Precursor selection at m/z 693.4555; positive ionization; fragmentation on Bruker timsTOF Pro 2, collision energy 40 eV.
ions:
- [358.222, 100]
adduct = [2M+Na]+
formula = C17H29N5O2
